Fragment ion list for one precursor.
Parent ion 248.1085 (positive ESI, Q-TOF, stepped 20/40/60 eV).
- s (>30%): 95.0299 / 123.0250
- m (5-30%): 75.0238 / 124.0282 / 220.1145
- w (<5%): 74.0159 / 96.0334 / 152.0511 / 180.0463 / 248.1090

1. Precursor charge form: [M+H-NH3]+
2. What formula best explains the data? C14H17FN2O2
3. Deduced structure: NC(=O)CN(C(=O)c1ccc(F)cc1)C1CCCC1
4. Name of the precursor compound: 2-[N-cyclopentyl-1-(4-fluorophenyl)formamido]acetamide
